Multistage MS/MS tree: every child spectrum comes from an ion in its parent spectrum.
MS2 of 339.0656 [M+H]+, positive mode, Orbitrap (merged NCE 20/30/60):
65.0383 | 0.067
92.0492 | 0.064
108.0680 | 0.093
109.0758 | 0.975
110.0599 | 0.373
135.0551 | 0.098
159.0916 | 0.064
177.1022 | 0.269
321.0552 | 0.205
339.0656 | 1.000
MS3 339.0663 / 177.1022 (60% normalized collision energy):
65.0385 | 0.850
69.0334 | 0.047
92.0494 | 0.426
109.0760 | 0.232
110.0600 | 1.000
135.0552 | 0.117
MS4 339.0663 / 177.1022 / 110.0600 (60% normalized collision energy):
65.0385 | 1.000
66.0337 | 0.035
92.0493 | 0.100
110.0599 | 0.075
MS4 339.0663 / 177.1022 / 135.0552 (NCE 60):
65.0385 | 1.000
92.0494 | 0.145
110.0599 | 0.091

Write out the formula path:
C16H17Cl2N2O2+, minus C6H4Cl2O gives C10H13N2O+, minus C3H6 gives C7H7N2O+
1. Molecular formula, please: C16H16Cl2N2O2
2. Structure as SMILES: Cc1ccc(NC(=O)CCCOc2ccc(Cl)cc2Cl)nc1
